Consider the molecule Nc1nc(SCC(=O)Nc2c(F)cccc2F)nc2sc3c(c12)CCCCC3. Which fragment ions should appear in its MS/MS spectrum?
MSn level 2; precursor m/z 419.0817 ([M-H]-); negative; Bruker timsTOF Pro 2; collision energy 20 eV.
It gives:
- INTENSE (>30%): 290.043	345.099
- MODERATE (5-30%): 216.059	325.093	379.068	419.081
